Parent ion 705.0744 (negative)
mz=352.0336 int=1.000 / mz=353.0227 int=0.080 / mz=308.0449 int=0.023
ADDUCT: [2M-H]-
FORMULA: C10H10F3N5O4S
INSTRUMENT: Bruker timsTOF Pro 2
COLLISION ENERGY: 20 eV
CCS: 225.7
